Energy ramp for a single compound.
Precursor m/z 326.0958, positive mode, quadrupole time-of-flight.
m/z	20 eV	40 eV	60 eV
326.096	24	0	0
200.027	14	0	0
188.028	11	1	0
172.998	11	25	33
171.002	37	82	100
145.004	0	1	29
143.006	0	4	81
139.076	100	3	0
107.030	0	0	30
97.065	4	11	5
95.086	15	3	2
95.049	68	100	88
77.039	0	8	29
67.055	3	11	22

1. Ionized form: [M+H-H2O]+
2. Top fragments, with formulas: 200.027 C9H8ClFNO+; 188.028 C8H8ClFNO+; 171.002 C8H5ClFO+; 143.006 C7H5ClF+; 107.030 C7H4F+; 97.065 C6H9O+; 95.086 C7H11+; 95.049 C6H7O+
3. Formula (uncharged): C16H19ClFNO4
4. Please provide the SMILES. C1CC(C(CNC(=O)c2ccc(C)c(Cl)c2F)C(=O)O)CCO1
5. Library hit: 3-[(3-chloro-2-fluoro-4-methylphenyl)formamido]-2-(oxan-4-yl)propanoic acid
